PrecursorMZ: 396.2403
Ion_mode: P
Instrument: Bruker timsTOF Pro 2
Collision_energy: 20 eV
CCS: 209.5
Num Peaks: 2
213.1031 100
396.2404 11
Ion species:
[M+H]+
Molecular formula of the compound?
C22H29N5O2
If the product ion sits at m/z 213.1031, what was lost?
C9H17N3O
Enter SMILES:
O=C(CN1CCN(C(=O)c2c(C)nn(Cc3ccccc3)c2C)CC1)NC1CC1
